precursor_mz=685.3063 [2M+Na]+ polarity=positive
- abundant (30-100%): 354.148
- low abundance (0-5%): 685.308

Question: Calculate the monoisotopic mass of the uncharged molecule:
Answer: 331.1584
Question: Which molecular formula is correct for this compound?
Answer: C19H22FNO3
Question: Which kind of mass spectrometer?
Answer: Bruker timsTOF Pro 2
Question: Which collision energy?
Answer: stepped 20/40/60 eV
Question: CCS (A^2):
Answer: 247.8
